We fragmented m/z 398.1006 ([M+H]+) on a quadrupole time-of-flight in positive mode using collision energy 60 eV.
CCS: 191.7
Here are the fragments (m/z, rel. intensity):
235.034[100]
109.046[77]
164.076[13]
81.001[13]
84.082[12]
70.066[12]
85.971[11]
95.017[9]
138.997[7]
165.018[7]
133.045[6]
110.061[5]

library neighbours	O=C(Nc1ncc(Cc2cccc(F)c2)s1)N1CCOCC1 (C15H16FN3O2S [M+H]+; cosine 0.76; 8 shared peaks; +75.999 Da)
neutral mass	397.0930
candidate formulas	C17H20FN3O3S2 (+0.8 ppm), C9H17Cl2F4N9 (+3.3 ppm), C13H21Cl2F4N3O2 (-3.5 ppm), C13H24Cl2F3N3OS (-9.1 ppm); 176 CHNOPSFCl formulas within 10 ppm
formula	C17H20FN3O3S2
fragments	235.034 C11H8FN2OS+, 164.076 C6H14NO2S+, 109.046 C7H6F+
diagnostic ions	109.046 = fluorobenzyl, 70.066 = pyrrolinium (proline/pyrrolidine immonium)
smiles	CS(=O)(=O)CC1CCCN1C(=O)Nc1ncc(Cc2ccc(F)cc2)s1
